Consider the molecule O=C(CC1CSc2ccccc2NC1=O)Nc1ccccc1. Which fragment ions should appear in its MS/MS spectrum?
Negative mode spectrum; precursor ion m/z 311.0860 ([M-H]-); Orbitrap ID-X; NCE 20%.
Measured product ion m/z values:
124.0218 100 (C6H6NS-)
174.0373 5 (C10H8NS-)
186.0549 20 (C11H8NO2-)
218.0269 2 (C11H8NO2S-)
293.0742 17 (C17H13N2OS-)
311.0846 21 (C17H15N2O2S-)
